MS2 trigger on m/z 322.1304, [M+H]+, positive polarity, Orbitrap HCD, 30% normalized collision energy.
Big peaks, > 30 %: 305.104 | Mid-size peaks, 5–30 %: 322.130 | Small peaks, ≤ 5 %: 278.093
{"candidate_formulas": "C10H20F4N3O2P (+0.6 ppm), C12H18F3N5S (-1.2 ppm), C17H15N5O2 (+1.7 ppm), C9H19N7O4S (+3.7 ppm), C7H21F2N7OS2 (+4.4 ppm); 25 CHNOPSFCl formulas within 5 ppm", "formula": "C17H15N5O2", "smiles": "c1(Nc2cccc(O)c2)nccc(Nc2ccccc2C(N)=O)n1"}
